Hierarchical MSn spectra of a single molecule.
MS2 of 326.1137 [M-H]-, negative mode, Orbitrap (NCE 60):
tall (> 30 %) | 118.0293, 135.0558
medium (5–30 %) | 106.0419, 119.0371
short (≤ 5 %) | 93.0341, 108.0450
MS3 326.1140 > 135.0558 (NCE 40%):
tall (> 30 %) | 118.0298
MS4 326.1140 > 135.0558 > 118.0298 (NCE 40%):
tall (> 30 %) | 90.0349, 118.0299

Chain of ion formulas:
C17H16N3O4- -(C10H9NO3)-> C7H7N2O- -(H3N)-> C7H4NO-
1. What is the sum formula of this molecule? C17H17N3O4
2. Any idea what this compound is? {4-[(E)-{2-[(4-methylphenyl)carbamoyl]hydrazinylidene}methyl]phenoxy}acetic acid
3. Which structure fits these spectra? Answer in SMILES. Cc1ccc(NC(=O)NN=Cc2ccc(OCC(=O)O)cc2)cc1
